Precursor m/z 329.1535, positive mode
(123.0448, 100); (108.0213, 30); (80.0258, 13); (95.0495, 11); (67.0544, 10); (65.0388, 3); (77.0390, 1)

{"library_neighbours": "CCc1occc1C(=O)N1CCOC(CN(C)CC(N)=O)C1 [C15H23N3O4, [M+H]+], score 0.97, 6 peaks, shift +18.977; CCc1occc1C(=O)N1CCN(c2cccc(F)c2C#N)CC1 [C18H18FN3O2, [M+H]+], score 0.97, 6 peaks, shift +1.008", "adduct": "[M+H]+", "candidate_formulas": "C15H24N2O4S (+1.7 ppm), C14H27Cl2FN2O (-6.8 ppm), C12H28N2O4S2 (-8.6 ppm); 49 CHNOPSFCl formulas within 10 ppm", "formula": "C15H24N2O4S", "rdbe": "5", "smiles": "CCCS(=O)(=O)NC1CCN(C(=O)c2ccoc2CC)CC1", "instrument": "Bruker timsTOF Pro 2", "collision_energy": "60 eV", "ccs": "175.4"}
